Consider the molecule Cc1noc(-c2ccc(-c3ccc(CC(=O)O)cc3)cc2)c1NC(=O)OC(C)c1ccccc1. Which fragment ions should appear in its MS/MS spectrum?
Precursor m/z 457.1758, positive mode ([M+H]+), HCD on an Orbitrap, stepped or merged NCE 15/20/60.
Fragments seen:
strong (>30%): 105.070 [C8H9+]
medium (5-30%): 79.054 [C6H7+] 165.070 [C13H9+] 239.071 264.102 [C17H14NO2+] 281.129 [C17H17N2O2+] 309.123 [C18H17N2O3+] 353.113 [C19H17N2O5+]
weak (<5%): 103.054 [C8H7+] 218.097 [C16H12N+] 219.105 [C16H13N+] 266.105 [C16H14N2O2+]
